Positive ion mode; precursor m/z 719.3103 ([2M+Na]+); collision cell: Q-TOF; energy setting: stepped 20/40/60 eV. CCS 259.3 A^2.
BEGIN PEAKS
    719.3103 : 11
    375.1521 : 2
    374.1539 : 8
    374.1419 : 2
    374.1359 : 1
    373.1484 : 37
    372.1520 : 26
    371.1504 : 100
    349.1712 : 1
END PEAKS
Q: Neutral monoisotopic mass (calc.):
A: 348.1605
Q: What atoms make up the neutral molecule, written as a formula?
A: C19H25ClN2O2
Q: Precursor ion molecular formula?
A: C38H50Cl2N4NaO4+
